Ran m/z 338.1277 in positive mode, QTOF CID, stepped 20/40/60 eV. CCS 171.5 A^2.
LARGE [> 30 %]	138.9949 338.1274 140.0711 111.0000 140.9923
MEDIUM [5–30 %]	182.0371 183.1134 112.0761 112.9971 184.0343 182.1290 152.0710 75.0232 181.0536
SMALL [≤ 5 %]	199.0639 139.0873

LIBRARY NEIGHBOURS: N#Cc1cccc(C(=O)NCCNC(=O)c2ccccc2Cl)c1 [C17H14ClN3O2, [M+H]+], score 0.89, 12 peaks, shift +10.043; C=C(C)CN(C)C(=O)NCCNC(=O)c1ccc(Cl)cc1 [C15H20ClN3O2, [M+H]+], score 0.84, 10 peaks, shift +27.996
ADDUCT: [M+H]+
FORMULA: C16H20ClN3O3
PRECURSOR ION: C16H21ClN3O3+
FRAGMENTS: 183.1134 C9H15N2O2+; 182.1290 C9H16N3O+; 182.0371 C9H9ClNO+; 152.0710 C8H10NO2+; 140.0711 C7H10NO2+; 138.9949 C7H4ClO+; 112.0761 C6H10NO+; 111.0000 C6H4Cl+
SMILES: CN1CCC(C(=O)NCCNC(=O)c2ccccc2Cl)CC1=O
NAME: 2-chloro-N-{2-[(1-methyl-2-oxopiperidin-4-yl)formamido]ethyl}benzamide
